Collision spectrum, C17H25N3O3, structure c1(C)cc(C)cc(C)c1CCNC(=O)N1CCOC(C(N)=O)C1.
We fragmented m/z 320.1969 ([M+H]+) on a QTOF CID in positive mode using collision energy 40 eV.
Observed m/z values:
86.060 / 100 [C4H8NO+], 147.117 / 59 [C11H15+], 131.082 / 23 [C5H11N2O2+], 119.086 / 11 [C9H11+], 145.102 / 7 [C11H13+], 114.055 / 5 [C5H8NO2+], 102.055 / 5 [C4H8NO2+], 132.090 / 5 [C5H12N2O2+], 105.070 / 4 [C8H9+], 129.066 / 3 [C5H9N2O2+], 91.054 / 2 [C7H7+]
CCS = 170.0
